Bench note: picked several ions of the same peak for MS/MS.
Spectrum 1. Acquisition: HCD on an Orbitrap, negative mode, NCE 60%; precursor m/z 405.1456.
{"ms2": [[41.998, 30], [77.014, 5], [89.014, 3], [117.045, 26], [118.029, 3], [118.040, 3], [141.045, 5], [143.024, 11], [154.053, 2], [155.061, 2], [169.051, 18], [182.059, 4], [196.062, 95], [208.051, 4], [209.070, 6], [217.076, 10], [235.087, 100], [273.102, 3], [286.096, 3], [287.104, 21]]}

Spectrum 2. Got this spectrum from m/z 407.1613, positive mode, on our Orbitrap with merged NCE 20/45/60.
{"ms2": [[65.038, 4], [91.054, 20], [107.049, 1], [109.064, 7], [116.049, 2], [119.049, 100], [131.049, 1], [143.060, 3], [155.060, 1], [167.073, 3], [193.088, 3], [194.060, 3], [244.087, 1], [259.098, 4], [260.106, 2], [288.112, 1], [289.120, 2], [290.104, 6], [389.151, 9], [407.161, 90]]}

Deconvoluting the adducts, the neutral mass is 406.1529 from 405.1456 as [M-H]-; 406.1540 from 407.1613 as [M+H]+.
Formula	C24H18N6O
Fragments	from the [M-H]- precursor, 287.104 C16H11N6-, 209.070 C11H7N5-, 196.062 C10H6N5-, 41.998 CNO-
Smiles	Cc1ccccc1C(=O)Nc1ccc(-c2ccc3nnc(-c4ccccn4)n3n2)cc1
